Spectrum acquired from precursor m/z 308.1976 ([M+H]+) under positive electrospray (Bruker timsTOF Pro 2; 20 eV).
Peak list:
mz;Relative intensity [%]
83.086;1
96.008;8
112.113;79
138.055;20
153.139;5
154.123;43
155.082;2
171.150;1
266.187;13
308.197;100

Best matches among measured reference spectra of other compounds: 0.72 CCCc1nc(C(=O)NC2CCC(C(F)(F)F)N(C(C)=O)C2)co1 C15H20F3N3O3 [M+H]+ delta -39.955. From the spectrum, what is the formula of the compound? C16H25N3O3. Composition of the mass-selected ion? C16H26N3O3+. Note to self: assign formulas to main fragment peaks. 266.187 C14H24N3O2+, 154.123 C9H16NO+, 138.055 C7H8NO2+, 112.113 C7H14N+, 96.008 C4H2NO2+. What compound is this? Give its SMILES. CC(=O)N1CCC(NC(=O)c2conc2C(C)C)C(C)(C)C1.
